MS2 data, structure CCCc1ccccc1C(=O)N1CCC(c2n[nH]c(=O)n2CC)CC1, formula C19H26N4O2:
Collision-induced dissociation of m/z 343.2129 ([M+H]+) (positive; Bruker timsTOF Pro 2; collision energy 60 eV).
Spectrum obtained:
77.039  21; 91.055  745; 103.055  28; 104.062  21; 115.055  50; 117.070  104; 119.050  25; 119.086  107; 127.055  246; 128.062  699; 129.070  1000; 131.050  21; 132.057  71; 147.081  66
Ion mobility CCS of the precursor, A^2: 188.2
